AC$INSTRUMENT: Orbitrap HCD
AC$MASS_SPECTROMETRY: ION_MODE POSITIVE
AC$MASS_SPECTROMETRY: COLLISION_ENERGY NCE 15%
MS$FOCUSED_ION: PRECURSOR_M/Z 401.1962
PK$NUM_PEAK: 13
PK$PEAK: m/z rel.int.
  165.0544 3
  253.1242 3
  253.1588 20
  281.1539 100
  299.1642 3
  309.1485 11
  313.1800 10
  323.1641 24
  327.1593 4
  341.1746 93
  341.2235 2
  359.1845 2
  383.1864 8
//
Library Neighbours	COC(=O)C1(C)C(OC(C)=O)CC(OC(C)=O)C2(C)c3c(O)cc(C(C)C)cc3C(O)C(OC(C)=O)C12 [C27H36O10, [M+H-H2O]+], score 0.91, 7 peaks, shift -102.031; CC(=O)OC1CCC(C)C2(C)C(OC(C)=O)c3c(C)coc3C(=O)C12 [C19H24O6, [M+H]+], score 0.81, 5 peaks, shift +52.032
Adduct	[M+H-H2O]+
Formula	C23H30O7
Groups	ester; ketone; phenol; alcohol; methoxy; benzene ring
Smiles	O(C(C)=O)C1C(O)c2cc(C(C)C)cc(O)c2C2(C)C(=O)CCC(C)(C(=O)OC)C12
